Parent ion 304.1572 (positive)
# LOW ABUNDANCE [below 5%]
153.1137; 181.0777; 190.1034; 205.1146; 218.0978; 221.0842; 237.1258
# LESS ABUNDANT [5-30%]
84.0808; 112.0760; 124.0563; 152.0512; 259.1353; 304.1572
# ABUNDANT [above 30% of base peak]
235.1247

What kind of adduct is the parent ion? [M+H]+
Which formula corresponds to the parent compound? C15H18FN5O
Which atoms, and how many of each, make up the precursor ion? C15H19FN5O+
Assigned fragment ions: 259.1353 C14H16FN4+, 235.1247 C13H16FN2O+, 152.0512 C8H7FNO+, 124.0563 C7H7FN+, 112.0760 C6H10NO+
Structure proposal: NC(=O)C(c1ccc(F)cc1)N1CCCC1Cn1cncn1
Compound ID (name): 2-(4-fluorophenyl)-2-{2-[(1H-1,2,4-triazol-1-yl)methyl]pyrrolidin-1-yl}acetamide
Which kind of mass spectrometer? Bruker timsTOF Pro 2
Which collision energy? 20 eV
CCS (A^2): 166.2
